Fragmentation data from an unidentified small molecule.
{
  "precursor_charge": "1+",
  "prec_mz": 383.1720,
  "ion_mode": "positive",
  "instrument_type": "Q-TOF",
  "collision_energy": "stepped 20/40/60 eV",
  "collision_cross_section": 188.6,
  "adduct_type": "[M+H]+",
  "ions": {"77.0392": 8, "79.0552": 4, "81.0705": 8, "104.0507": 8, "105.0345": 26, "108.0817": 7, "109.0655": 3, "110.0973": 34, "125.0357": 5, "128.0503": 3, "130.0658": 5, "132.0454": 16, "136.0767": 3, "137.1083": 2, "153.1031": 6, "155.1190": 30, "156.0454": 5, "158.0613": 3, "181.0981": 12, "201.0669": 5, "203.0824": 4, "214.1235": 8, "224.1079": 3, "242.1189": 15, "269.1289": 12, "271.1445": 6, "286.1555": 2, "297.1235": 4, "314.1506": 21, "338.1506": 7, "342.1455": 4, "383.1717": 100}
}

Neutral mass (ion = [M+H]+): 383.1720 - 1.0073 = 382.1647 Da.
Only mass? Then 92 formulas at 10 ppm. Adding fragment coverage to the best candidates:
C20H22N4O4 +1.6 ppm, 100%
C18H27N2O5P -2.7 ppm, 86%
C15H23ClN8O2 +3.9 ppm, 97%
C14H23N8O3P +4.3 ppm, 100%
Parsimony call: C20H22N4O4 (+1.6 ppm, RDBE 12) beats C14H23N8O3P, which covers the fragments equally but needs more heteroatom kinds.
Annotated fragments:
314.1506 C17H20N3O3+, loss of C3H3NO
155.1190 C8H15N2O+, loss of C12H8N2O3
132.0454 C8H6NO+, loss of C12H17N3O3
110.0973 C7H12N+, loss of C13H11N3O4
105.0345 C7H5O+, loss of C13H18N4O3
Hence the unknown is Cc1noc(-c2ccccc2)c1NC(=O)N1CC(=O)NC(=O)C12CCCCC2, corresponding to C20H22N4O4.
